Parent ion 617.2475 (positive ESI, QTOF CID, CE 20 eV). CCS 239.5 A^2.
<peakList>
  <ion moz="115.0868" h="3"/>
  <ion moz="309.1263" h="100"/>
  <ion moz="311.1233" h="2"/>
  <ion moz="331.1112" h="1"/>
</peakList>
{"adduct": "[2M+H]+", "formula": "C15H20N2O3S", "fragments": "309.1263 C15H21N2O3S+", "groups": "amide, lactam, methoxy, thioether, benzene ring", "smiles": "COc1ccc(SC(C)C(=O)N2CCNC(=O)CC2)cc1"}
